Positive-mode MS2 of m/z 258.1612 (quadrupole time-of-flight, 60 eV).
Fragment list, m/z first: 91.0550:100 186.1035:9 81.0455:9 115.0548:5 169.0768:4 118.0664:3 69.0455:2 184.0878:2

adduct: [M+H]+
formula: C15H19N3O
groups: alcohol, aniline nitrogen, benzene ring, pyrimidine
name: (3R)-3-[(2-benzylpyrimidin-4-yl)amino]butan-1-ol
smiles: CC(CCO)Nc1ccnc(Cc2ccccc2)n1
